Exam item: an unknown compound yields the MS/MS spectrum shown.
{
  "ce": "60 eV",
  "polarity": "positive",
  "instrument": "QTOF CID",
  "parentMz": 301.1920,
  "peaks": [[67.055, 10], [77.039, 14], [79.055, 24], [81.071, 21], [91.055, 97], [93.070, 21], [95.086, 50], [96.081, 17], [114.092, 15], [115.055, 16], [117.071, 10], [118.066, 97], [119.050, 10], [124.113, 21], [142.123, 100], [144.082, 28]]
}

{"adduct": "[M+H]+", "formula": "C18H24N2O2", "smiles": "Cc1ccc(-c2cc(CN3CCC(CO)CC3C)on2)cc1"}
